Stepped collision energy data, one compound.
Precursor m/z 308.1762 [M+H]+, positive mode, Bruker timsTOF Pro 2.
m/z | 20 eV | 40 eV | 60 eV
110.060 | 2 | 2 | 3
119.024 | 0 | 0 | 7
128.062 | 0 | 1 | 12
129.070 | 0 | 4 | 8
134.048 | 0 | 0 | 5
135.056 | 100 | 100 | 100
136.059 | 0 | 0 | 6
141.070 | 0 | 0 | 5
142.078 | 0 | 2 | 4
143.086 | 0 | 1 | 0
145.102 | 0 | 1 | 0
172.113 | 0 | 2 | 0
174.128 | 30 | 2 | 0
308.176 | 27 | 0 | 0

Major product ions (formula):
174.128 C12H16N+; 135.056 C7H7N2O+; 128.062 C10H8+
Formula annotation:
C19H21N3O
SMILES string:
Cc1cc(NC(=O)N2CCC(=Cc3ccccc3)CC2)ccn1
Proposed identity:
N-(2-methylpyridin-4-yl)-4-(phenylmethylidene)piperidine-1-carboxamide
